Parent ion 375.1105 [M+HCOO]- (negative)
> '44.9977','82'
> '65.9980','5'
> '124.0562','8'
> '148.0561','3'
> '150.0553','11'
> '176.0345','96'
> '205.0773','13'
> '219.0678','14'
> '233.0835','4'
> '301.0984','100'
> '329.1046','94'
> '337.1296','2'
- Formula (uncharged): C16H15FN4O3
- Major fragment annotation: 329.1046 C16H14FN4O3-, 124.0562 C7H7FN-
- In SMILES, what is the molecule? Cc1c(F)cccc1NC(=O)c1cn(CC(O)c2ccco2)nn1
- Instrument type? Orbitrap ID-X
- Which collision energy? NCE 15
